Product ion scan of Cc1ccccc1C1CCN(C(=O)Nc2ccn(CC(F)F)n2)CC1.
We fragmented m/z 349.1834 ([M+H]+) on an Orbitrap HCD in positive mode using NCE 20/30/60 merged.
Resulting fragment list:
>30%: 84.0805 174.0474 176.1435 349.1834 | 5-30%: 55.0540 56.0492 105.0695 154.0407 | <5%: 67.0539 131.0853 160.1121 202.1229
